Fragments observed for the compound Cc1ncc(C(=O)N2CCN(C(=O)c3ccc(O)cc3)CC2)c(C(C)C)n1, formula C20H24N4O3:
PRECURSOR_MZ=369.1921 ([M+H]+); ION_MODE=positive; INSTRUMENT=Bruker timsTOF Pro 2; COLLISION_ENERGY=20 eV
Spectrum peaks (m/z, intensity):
strong (>30%): 121.029 163.088 249.172 369.193
CCS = 194.0
